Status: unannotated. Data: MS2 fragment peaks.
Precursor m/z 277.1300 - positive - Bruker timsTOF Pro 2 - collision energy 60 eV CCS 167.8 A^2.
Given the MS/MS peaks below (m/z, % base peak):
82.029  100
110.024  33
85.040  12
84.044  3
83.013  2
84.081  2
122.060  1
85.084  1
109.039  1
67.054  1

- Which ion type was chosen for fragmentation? [M+H]+
- Enter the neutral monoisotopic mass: 276.1222
- Give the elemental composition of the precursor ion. C13H17N4O3+
- Fragment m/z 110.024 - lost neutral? C8H13N3O
- What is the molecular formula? C13H16N4O3
- In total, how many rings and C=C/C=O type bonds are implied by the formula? 8
- SMILES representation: Cc1ncoc1C(=O)NC1CCCC1Oc1cn[nH]c1
